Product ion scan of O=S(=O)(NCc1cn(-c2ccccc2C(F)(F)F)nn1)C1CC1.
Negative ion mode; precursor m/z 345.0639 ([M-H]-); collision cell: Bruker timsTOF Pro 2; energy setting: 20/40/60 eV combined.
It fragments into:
strong (>30%): 120.0127 184.0384
medium (5-30%): 79.9821 105.0018 124.0191 144.0257
weak (<5%): 211.0484 317.0587
CCS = 179.6
